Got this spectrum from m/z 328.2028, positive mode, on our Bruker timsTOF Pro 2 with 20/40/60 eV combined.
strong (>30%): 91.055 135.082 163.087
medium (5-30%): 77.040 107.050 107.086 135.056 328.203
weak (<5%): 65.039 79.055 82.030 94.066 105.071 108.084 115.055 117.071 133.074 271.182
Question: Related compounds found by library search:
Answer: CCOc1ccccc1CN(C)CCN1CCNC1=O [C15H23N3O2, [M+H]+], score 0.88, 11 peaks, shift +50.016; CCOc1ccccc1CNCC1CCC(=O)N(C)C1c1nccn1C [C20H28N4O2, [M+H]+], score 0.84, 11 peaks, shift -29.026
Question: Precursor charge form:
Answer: [M+H]+
Question: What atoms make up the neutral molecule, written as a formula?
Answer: C19H25N3O2
Question: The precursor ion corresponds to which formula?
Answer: C19H26N3O2+
Question: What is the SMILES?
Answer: c1(C(=O)N(C)Cc2ccccc2OCC)cn(C)nc1C1CCC1
